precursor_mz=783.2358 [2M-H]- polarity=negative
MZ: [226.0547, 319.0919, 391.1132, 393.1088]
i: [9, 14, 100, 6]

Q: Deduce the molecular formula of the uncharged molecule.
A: C19H21FN2O4S
Q: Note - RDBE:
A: 10
Q: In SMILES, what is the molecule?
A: CC(Oc1cccc(F)c1)C(=O)Nc1ccc(S(=O)(=O)NCC2CC2)cc1
Q: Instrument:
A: Bruker timsTOF Pro 2
Q: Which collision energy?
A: stepped 20/40/60 eV
Q: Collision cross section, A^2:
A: 260.3
